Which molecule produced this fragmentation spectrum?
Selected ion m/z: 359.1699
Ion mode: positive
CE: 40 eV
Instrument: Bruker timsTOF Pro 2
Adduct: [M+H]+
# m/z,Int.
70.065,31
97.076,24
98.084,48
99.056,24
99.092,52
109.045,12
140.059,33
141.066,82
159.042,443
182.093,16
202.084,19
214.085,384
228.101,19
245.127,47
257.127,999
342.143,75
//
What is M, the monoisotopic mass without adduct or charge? 358.1617. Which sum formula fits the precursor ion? C16H22F3N4O2+. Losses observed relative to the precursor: H3N (ammonia) to 342.143. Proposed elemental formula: C16H21F3N4O2. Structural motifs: amide, tertiary amine, urea, benzene ring, piperazine, trifluoromethyl. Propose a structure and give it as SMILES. NC(=O)NC(=O)CCN1CCN(Cc2cccc(C(F)(F)F)c2)CC1.
